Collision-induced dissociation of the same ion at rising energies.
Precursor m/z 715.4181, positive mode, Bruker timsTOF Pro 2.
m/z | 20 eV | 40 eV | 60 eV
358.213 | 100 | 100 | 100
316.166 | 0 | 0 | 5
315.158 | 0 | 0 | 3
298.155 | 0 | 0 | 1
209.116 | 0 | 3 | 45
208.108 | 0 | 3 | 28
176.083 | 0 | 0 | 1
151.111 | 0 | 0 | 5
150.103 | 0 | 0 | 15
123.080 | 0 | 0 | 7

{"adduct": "[2M+H]+", "formula": "C20H27N3O3", "smiles": "COC(=O)C1CCc2nnc(COc3cc(C)ccc3C(C)C)n2CC1"}
